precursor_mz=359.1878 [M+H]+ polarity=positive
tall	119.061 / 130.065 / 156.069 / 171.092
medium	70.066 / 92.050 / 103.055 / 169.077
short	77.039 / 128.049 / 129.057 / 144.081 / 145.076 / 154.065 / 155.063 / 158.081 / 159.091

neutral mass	358.1794
candidate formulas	C22H22N4O (+3.2 ppm), C14H23F5N4O (+3.7 ppm), C16H33ClFO3P (-9.7 ppm), C15H27N4O4P (+9.9 ppm), C14H29ClF2N4S (+10.0 ppm); 58 CHNOPSFCl formulas within 10 ppm
formula	C22H22N4O
precursor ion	C22H23N4O+
diagnostic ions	77.039 = phenyl; 70.066 = pyrrolinium (proline/pyrrolidine immonium)
groups	amide; benzene ring; indole; pyrrolidine; imidazole
smiles	O=C(CCn1ccc2ccccc21)N1CCCC1c1nc2ccccc2[nH]1
instrument	Bruker timsTOF Pro 2
collision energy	60 eV
ccs	179.6
